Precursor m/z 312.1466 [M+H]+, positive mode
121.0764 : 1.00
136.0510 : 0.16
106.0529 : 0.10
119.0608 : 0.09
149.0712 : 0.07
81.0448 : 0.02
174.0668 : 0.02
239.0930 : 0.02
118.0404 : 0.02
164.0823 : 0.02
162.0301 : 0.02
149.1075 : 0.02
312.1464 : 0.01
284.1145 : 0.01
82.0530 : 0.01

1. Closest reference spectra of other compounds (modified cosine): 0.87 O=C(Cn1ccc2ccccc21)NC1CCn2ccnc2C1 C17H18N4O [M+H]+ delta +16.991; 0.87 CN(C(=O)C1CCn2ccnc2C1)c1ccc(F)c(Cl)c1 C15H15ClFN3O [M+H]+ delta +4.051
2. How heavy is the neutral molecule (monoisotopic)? 311.1382
3. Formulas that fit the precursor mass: C13H26FNO2S2 (+1.4 ppm), C16H17N5O2 (+3.5 ppm), C12H22FNO7 (+4.2 ppm), C16H25NOS2 (+5.0 ppm); 28 CHNOPSFCl formulas within 10 ppm
4. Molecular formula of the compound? C16H17N5O2
5. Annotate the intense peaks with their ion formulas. 136.0510 C6H6N3O+, 121.0764 C7H9N2+, 119.0608 C7H7N2+, 106.0529 C6H6N2+
6. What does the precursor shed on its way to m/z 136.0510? C10H12N2O
7. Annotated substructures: pyridine, imidazole
8. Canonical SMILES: CCOc1ncccc1-c1noc(C2CCCc3nccn32)n1
9. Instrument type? Bruker timsTOF Pro 2
10. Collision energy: 40 eV
11. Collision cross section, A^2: 175.9
